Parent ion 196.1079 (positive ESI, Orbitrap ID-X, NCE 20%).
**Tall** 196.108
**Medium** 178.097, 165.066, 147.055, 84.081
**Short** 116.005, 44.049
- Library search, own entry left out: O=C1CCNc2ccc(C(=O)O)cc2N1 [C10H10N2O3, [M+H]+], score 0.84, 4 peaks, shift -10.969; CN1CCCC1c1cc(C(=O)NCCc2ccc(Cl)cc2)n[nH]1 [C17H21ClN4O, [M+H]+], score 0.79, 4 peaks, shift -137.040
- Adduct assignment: [M+H]+
- Empirical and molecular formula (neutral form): C9H13N3O2
- Candidate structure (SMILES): c1c(C(=O)O)n[nH]c1C1CCCN1C
